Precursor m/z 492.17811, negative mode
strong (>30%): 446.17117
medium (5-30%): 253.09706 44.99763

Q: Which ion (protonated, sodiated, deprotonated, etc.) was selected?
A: [M+HCOO]-
Q: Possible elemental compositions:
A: C16H27F2N9S2 (0.0 ppm), C25H25N3O5 (+1.1 ppm), C16H35FN3O4PS2 (+1.9 ppm), C13H28F3N9OS2 (-2.5 ppm), C20H31ClF5NS (+2.9 ppm); 90 CHNOPSFCl formulas within 5 ppm
Q: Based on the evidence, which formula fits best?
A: C25H25N3O5
Q: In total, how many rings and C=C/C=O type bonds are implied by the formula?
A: 15
Q: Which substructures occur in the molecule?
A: lactam, methoxy, urea, benzene ring
Q: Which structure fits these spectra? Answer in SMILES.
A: CCN1C(=O)c2cc(NC(=O)NCc3ccc(OC)c(OC)c3)ccc2Oc2ccccc21
Q: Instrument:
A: Orbitrap ID-X
Q: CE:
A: 15% (normalized)
